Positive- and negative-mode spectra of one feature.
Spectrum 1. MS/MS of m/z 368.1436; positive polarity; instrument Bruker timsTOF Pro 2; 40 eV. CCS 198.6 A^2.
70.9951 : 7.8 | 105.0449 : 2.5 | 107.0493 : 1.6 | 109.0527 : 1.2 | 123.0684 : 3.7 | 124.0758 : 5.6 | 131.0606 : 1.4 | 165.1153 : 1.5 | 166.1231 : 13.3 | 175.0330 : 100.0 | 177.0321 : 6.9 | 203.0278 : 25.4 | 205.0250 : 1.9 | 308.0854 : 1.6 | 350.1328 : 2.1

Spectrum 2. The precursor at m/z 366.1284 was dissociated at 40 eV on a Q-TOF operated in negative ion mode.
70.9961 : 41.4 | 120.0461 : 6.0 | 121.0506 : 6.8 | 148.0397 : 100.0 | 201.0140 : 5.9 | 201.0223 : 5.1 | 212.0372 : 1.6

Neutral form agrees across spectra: 367.1363 from 368.1436 as [M+H]+; 367.1357 from 366.1284 as [M-H]-.
Which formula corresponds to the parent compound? C20H21N3O2S. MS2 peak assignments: from the [M+H]+ precursor, 203.0278 C10H7N2OS+, 175.0330 C9H7N2S+, 166.1231 C10H16NO+, 124.0758 C7H10NO+, 123.0684 C7H9NO+. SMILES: CCCOc1ccc(NC(=O)Cc2csc(-c3cccnc3)n2)c(C)c1.
